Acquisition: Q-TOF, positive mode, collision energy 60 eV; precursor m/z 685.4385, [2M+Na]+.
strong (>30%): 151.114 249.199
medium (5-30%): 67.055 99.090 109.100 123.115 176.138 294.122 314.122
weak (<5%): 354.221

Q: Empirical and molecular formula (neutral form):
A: C19H29N3O2
Q: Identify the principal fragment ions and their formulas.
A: 294.122 C15H17N3NaO2+; 151.114 C10H15O+; 109.100 C8H13+
Q: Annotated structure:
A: CC(C)=CC1C(C(=O)N2CCN(Cc3cc(C)on3)CC2)C1(C)C
